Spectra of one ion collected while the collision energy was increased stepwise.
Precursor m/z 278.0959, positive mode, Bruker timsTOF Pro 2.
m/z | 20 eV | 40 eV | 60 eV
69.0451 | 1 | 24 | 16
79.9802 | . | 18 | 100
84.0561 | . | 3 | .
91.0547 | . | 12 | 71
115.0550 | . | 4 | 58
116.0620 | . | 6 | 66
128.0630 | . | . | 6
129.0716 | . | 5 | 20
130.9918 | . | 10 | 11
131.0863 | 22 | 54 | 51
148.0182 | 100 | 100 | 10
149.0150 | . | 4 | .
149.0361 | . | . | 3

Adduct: [M+H]+
Formula: C13H15N3O2S
Smiles: Cc1ccc2c(c1)CCC2NS(=O)(=O)c1cn[nH]c1
Name: N-(5-methyl-2,3-dihydro-1H-inden-1-yl)-1H-pyrazole-4-sulfonamide
